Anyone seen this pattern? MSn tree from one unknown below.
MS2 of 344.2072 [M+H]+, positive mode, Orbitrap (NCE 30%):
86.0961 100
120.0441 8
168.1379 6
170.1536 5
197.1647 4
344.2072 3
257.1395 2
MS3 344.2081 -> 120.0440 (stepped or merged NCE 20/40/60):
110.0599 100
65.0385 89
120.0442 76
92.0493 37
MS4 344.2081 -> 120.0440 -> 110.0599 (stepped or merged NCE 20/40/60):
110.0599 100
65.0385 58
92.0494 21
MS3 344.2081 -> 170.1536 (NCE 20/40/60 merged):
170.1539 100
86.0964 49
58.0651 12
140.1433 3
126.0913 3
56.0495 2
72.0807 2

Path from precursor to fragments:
C18H26N5O2+ -(C11H20N4O)-> C7H6NO+
C18H26N5O2+ -(C8H6N4O)-> C10H20NO+
FORMULA	C18H25N5O2
SMILES	CCN(CC)CC12COCC1CN(C(=O)c1nnn3ccccc13)C2
